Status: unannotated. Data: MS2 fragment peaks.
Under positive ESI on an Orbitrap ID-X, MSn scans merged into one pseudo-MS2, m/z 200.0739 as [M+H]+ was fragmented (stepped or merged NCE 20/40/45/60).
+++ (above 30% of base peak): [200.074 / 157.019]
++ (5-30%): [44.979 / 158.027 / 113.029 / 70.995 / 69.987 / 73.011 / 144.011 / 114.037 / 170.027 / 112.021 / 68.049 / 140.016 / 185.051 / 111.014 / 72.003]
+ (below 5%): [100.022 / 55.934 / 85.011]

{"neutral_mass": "199.0667", "precursor_ion": "C9H14NO2S+", "neutral_losses": "C3H6 (propene) to 158.027", "formula": "C9H13NO2S", "rdbe": "4", "smiles": "Cc1nc(CC(C)C)sc1C(=O)O"}
